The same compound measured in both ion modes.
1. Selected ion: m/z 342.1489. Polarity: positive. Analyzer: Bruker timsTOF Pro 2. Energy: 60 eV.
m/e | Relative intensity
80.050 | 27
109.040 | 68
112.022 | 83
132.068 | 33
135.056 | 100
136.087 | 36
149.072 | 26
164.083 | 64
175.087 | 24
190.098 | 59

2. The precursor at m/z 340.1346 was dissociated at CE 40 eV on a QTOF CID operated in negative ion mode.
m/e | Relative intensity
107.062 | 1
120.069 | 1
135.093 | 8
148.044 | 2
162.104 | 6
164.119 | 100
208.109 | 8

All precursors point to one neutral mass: 341.1416 from 342.1489 as [M+H]+; 341.1419 from 340.1346 as [M-H]-.
Provide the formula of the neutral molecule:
C15H23N3O4S
Which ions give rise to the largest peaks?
from the [M+H]+ precursor, 190.098 C10H12N3O+, 164.083 C8H10N3O+, 135.056 C7H7N2O+, 112.022 C5H6NS+, 109.040 C5H5N2O+
Compound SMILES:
Cc1nc(C2CCN(S(=O)(=O)CC3CCC3)CC2)[nH]c1C(=O)O
Can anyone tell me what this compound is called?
2-(1-cyclobutylmethanesulfonylpiperidin-4-yl)-4-methyl-1H-imidazole-5-carboxylic acid
